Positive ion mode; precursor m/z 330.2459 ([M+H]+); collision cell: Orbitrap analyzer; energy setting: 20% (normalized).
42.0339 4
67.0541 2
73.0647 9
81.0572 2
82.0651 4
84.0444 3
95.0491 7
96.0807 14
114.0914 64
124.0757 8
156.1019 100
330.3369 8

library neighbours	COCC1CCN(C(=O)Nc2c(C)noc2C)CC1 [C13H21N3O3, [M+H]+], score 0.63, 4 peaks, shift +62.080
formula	C17H35NO3Si
fragments	156.1019 C8H14NO2+; 124.0757 C7H10NO+; 114.0914 C6H12NO+; 96.0807 C6H10N+; 95.0491 C6H7O+; 73.0647 C4H9O+; 42.0339 C2H4N+
